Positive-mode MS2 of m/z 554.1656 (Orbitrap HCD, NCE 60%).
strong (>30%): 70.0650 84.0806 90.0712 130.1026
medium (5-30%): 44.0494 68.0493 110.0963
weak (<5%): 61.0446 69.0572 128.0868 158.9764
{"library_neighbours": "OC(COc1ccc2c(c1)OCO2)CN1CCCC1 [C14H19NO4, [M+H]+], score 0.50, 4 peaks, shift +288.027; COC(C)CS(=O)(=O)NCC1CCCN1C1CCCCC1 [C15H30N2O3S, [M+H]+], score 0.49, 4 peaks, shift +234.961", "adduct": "[M+H]+", "candidate_formulas": "C31H30Cl2FNO3 (-0.6 ppm), C14H29F5N5O10P (+2.0 ppm), C14H30ClF5N7O6P (-3.7 ppm); 286 CHNOPSFCl formulas within 5 ppm", "formula": "C31H30Cl2FNO3", "fragments": "130.1026 C7H13FN+, 110.0963 C7H12N+, 90.0712 C4H9FN+, 84.0806 C5H10N+, 70.0650 C4H8N+", "class": "Phenylpropanoids and polyketides > Diarylheptanoids > Linear diarylheptanoids", "smiles": "O=C(O)c1ccc2c(c1)CCCC(c1ccc(Cl)cc1Cl)=C2c1ccc(OC2CCN(CCCF)C2)cc1", "name": "Amcenestrant"}
